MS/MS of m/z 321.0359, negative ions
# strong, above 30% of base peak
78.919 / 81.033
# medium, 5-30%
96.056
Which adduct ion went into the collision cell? [M-H]-. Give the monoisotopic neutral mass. 322.0429. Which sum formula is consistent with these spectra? C13H15BrN4O. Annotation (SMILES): Cc1cc(Br)ccc1C(=O)NCCc1nncn1C. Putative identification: 4-bromo-2-methyl-N-[2-(4-methyl-4H-1,2,4-triazol-3-yl)ethyl]benzamide. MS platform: Bruker timsTOF Pro 2. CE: 40 eV. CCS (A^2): 168.9.
